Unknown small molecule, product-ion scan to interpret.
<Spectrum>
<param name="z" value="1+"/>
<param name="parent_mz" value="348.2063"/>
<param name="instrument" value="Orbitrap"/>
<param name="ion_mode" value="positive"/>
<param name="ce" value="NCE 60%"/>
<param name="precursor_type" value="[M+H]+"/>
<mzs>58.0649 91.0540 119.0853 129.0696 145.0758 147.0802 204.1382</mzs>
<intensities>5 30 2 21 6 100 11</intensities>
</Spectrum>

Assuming [M+H]+, what neutral mass results? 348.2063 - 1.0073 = 347.1990 Da.
How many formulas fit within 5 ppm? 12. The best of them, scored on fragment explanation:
C12H23F2N9O -1.0 ppm, 85%
C22H25N3O -2.1 ppm, 100%
C15H22FN9 +2.3 ppm, 36%
C9H24F3N9O2 -4.3 ppm, 78%
Most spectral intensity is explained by C22H25N3O; it sits at -2.1 ppm with RDBE 12.
Working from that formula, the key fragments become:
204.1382 C13H18NO+, loss of C9H8N2
147.0802 C10H11O+, loss of C12H15N3
145.0758 C9H9N2+, loss of C13H17NO
129.0696 C10H9+, loss of C12H17N3O
91.0540 C7H7+, loss of C15H19N3O; benzyl/tropylium
Rough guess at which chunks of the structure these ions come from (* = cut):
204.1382 *CCCNC(=O)CCCc1ccccc1
147.0802 *C(=O)CCCc1ccccc1
145.0758 *n1ccnc1-c1ccccc1
91.0540 *Cc1ccccc1
The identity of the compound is O=C(CCCc1ccccc1)NCCCn1ccnc1-c1ccccc1, formula C22H25N3O.
